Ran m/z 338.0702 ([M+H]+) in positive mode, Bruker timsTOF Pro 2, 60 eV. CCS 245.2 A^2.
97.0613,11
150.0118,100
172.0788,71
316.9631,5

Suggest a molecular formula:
C15H13ClFN3O3
Predicted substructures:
amide; benzene ring; pyrrolidine; aryl chloride
Q: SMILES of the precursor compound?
NC(=O)C1CC(F)CN1C(=O)c1coc(-c2ccccc2Cl)n1
Which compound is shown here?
(2S,4R)-1-[2-(2-chlorophenyl)-1,3-oxazole-4-carbonyl]-4-fluoropyrrolidine-2-carboxamide
